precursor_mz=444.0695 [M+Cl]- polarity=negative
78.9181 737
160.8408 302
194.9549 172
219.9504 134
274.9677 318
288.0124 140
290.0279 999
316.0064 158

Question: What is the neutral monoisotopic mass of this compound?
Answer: 409.1001
Question: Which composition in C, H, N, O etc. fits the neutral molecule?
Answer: C18H24BrN3O3
Question: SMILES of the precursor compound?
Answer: CC(C)(C)OC(=O)N1C2CCC(C2)C1C(=O)Nc1ccc(Br)cc1N
Question: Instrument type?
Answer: Orbitrap ID-X
Question: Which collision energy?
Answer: NCE 60%
